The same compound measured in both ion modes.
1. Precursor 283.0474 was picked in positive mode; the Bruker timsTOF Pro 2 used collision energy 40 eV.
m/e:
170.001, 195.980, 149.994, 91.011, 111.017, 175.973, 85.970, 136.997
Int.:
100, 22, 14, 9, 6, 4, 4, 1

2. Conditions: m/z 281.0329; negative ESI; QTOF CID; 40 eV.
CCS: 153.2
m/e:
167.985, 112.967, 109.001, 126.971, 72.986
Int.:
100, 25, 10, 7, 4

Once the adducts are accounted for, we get 282.0401 from 283.0474 as [M+H]+, 282.0402 from 281.0329 as [M-H]-.
Candidate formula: C8H9F3N4O2S. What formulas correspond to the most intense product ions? from the [M+H]+ precursor, 195.980 C4HF3N3OS+. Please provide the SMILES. c1(NC(=O)NC2CC(O)C2)nnc(C(F)(F)F)s1. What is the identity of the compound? 3-[(1s,3s)-3-hydroxycyclobutyl]-1-[5-(trifluoromethyl)-1,3,4-thiadiazol-2-yl]urea.
